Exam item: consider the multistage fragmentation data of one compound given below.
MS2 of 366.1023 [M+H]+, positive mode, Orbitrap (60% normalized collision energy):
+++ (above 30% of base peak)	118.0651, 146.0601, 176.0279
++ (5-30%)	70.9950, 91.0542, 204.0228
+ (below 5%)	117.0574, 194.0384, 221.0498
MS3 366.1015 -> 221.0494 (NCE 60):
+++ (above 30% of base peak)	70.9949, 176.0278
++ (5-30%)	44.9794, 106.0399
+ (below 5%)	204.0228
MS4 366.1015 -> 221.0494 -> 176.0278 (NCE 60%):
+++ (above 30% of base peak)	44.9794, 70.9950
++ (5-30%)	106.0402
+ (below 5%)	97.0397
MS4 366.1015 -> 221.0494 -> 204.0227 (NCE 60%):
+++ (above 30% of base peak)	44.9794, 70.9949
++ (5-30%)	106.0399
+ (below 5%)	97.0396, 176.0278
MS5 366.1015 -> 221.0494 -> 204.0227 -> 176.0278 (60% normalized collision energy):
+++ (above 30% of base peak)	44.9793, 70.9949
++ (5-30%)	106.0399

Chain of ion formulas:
C18H16N5O2S+ -(C9H7NO)-> C9H9N4OS+ -(CH3NO)-> C8H6N3S+
C18H16N5O2S+ -(C9H7NO)-> C9H9N4OS+ -(H3N)-> C9H6N3OS+ -(CO)-> C8H6N3S+
Question: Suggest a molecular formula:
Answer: C18H15N5O2S
Question: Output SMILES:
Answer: O=C(Cc1csc(-c2ncccn2)n1)NCc1ccc2c(c1)CC(=O)N2
